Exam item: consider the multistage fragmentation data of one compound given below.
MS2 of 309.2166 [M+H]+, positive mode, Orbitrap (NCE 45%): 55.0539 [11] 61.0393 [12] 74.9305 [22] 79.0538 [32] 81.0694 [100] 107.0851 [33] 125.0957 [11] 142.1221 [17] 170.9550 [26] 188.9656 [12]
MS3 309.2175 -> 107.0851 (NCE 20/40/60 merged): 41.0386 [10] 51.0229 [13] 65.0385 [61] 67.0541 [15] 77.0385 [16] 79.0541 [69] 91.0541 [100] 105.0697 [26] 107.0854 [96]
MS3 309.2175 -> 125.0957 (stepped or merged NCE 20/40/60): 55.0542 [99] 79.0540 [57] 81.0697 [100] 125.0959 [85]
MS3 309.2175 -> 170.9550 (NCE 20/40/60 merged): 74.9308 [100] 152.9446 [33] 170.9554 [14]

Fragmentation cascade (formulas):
C17H29N2O3+ -(C9H18N2O3)-> C8H11+
C17H29N2O3+ -(C9H16N2O2)-> C8H13O+
Question: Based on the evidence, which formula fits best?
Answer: C17H28N2O3
Question: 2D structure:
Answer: O=C(NC1CC2(CCOCC2)C1)NC1CC2(CCOCC2)C1
